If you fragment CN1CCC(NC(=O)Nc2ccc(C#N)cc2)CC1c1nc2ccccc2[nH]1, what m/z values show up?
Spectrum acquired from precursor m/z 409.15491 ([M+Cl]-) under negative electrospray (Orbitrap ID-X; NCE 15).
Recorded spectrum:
TALL [> 30 %]: [373.17627]
MEDIUM [5–30 %]: [229.14513 [C13H17N4-]; 409.15305]
SHORT [≤ 5 %]: [255.12364]
